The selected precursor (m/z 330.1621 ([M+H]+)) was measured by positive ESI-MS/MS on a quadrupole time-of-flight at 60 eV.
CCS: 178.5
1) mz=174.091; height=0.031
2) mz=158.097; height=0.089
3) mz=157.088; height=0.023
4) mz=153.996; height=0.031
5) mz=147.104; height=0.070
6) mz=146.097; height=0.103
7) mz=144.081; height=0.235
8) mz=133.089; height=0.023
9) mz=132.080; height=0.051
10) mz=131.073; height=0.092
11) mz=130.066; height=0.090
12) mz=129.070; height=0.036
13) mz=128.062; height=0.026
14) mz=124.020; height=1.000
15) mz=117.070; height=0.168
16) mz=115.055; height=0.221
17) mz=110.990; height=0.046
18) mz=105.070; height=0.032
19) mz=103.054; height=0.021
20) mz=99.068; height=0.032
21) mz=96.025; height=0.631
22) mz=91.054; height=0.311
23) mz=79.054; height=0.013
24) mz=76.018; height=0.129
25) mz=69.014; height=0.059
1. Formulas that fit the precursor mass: C15H21F2N3O3 (-0.8 ppm), C18H20FN3O2 (+2.6 ppm), C11H28N3O4PS (+3.1 ppm), C8H18F3N9O2 (+3.9 ppm), C13H18F3N7 (-8.4 ppm); 42 CHNOPSFCl formulas within 10 ppm
2. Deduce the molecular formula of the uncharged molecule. C18H20FN3O2
3. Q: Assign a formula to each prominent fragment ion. 124.020 C6H3FNO+, 96.025 C5H3FN+, 91.054 C7H7+
4. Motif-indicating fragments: 91.054 = benzyl/tropylium
5. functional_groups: amide, tertiary amine, benzene ring, pyridine, morpholine, aryl fluoride
6. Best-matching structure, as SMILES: CN1CCOC(CNC(=O)c2ccncc2F)C1c1ccccc1
